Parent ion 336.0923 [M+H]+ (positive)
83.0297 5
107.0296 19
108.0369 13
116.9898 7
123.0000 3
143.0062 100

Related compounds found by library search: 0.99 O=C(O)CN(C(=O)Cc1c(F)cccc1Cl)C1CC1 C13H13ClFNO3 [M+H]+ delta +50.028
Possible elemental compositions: C16H18ClN3OS (-2.6 ppm), C16H15ClFN3O2 (+4.0 ppm), C11H15F2N5O3S (-4.0 ppm), C12H21Cl2F2NO3 (-4.9 ppm), C11H18N3O7P (-9.6 ppm); 77 CHNOPSFCl formulas within 10 ppm
Proposed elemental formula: C16H15ClFN3O2
Exercise: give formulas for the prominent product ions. 143.0062 C7H5ClF+, 108.0369 C7H5F+, 107.0296 C7H4F+
SMILES: CN(Cc1c(F)cccc1Cl)C(=O)c1cc(=O)[nH]c(C2CC2)n1
Instrument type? Bruker timsTOF Pro 2
Energy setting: 60 eV
CCS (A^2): 175.5
